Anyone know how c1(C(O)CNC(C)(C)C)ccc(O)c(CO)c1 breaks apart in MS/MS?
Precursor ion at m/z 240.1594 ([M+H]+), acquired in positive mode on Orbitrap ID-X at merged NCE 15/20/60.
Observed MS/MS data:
Intense (above 30% of base peak): m/z 148.0754 166.0861 222.1486
Moderate (5-30%): m/z 57.0696 79.0538 91.0538 93.0694 103.0537 121.0643 130.0647 133.0517 240.1591
